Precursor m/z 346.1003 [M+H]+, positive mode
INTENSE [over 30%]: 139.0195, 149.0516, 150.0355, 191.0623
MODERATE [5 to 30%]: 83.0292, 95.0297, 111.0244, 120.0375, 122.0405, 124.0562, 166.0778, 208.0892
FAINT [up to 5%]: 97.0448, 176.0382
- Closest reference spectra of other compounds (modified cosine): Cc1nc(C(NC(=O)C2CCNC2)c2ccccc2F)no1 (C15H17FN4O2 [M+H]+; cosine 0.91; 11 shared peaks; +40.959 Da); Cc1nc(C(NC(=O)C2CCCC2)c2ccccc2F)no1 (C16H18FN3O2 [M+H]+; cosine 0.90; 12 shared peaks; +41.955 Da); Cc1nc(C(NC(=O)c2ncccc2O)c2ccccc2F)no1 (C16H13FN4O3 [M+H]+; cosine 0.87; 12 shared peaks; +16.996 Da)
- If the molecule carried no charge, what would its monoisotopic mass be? 345.0925
- Empirical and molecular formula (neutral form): C17H13F2N3O3
- Which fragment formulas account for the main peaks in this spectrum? 139.0195 C7H4FO2+; 124.0562 C7H7FN+; 122.0405 C7H5FN+
- Groups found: amide, phenol, benzene ring, aryl fluoride
- Which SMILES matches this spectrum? Cc1nc(C(NC(=O)c2cc(F)ccc2O)c2ccccc2F)no1
- MS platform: Bruker timsTOF Pro 2
- Which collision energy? stepped 20/40/60 eV
- Collision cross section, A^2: 175.2
